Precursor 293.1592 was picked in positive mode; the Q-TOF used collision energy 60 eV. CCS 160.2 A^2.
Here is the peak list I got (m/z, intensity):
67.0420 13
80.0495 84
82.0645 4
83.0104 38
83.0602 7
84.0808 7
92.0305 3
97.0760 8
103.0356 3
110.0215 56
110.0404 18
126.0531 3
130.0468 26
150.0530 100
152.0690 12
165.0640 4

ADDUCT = [M+H]+
NEUTRAL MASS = 292.1511
CANDIDATE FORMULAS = C13H24O7 (-1.0 ppm), C9H21ClN8O (-2.6 ppm), C12H19F3N4O (+2.8 ppm), C10H24N6S2 (+5.3 ppm), C14H20N4O3 (-5.5 ppm); 16 CHNOPSFCl formulas within 10 ppm
FORMULA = C12H19F3N4O
FRAGMENTS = 150.0530 C6H7F3N+; 110.0215 C3H3F3N+; 80.0495 C5H6N+
GROUPS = tertiary amine; pyrrolidine; trifluoromethyl
SMILES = CCc1nc(CN(C)C2CCN(CC(F)(F)F)C2)no1
